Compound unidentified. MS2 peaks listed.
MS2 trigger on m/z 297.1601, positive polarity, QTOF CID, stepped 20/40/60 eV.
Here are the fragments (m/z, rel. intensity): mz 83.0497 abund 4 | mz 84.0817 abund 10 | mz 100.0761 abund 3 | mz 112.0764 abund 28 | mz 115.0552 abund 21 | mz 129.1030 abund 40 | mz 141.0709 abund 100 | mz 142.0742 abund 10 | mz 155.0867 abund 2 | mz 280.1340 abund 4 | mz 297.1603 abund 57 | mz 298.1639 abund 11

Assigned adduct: [M+H]+. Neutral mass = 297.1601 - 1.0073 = 296.1528 Da.
There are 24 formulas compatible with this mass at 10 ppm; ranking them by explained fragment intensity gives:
C9H22FN6O2P +0.8 ppm, 95%
C18H20N2O2 +1.2 ppm, 95%
C8H18F2N8O2 +2.5 ppm, 95%
C11H17FN8O +6.4 ppm, 95%
C8H21FN8OS -5.0 ppm, 93%
Tied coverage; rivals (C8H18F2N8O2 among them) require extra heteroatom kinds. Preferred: C18H20N2O2, +1.2 ppm, RDBE 10.
Diagnostic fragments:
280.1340 C18H18NO2+, loss of ammonia (H3N)
141.0709 C11H9+, loss of C7H12N2O2
129.1030 C6H13N2O+, loss of C12H8O
112.0764 C6H10NO+, loss of C12H11NO
84.0817 C5H10N+, loss of C13H11NO2
83.0497 C5H7O+, loss of C13H14N2O
We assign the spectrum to (3S,4S)-4-methyl-1-[2-(naphthalen-1-yl)acetyl]pyrrolidine-3-carboxamide, formula C18H20N2O2, SMILES CC1CN(C(=O)Cc2cccc3ccccc23)CC1C(N)=O.
